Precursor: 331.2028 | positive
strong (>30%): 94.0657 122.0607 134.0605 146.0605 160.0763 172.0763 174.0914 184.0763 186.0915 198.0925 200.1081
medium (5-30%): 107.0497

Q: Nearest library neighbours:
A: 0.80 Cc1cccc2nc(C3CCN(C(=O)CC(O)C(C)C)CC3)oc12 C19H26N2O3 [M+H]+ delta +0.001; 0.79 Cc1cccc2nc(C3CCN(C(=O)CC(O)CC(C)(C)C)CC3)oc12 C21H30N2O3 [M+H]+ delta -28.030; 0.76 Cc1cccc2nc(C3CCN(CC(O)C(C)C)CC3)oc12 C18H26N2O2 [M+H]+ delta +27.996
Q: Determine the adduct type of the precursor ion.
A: [M+H]+
Q: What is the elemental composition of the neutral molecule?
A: C19H26N2O3
Q: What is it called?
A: 2-methoxy-1-[4-(7-methyl-1,3-benzoxazol-2-yl)piperidin-1-yl]pentan-1-one
Q: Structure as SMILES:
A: CCCC(OC)C(=O)N1CCC(c2nc3cccc(C)c3o2)CC1
Q: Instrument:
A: Bruker timsTOF Pro 2
Q: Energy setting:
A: 60 eV
Q: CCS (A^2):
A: 182.6
